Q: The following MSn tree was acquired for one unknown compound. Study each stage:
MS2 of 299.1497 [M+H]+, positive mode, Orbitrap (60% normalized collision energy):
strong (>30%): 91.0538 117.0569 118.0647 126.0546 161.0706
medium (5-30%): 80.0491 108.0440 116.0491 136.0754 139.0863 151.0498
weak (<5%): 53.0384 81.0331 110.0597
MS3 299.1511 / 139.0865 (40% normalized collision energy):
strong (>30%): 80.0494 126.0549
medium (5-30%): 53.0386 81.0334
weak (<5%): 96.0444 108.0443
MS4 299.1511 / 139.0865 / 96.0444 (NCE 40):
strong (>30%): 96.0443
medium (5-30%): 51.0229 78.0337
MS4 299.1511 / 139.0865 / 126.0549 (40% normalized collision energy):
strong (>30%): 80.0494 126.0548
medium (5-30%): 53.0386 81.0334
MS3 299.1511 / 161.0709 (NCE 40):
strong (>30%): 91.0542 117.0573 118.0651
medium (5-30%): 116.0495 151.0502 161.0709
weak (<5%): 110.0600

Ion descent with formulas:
C16H19N4O2+, minus C9H8N2O gives C7H11N2O+, minus C2H5N gives C5H6NO+
C16H19N4O2+, minus C7H10N2O gives C9H9N2O+
- Give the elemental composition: C16H18N4O2
- SMILES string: C1CC1c1cccc(NC(=O)N(C)Cc2cccc(=O)[nH]2)n1
